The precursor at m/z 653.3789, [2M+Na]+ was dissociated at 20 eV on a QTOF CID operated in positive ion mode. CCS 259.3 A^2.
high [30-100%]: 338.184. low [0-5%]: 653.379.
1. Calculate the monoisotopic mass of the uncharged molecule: 315.1947
2. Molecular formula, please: C18H25N3O2
3. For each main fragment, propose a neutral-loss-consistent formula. 338.184 C18H25N3NaO2+
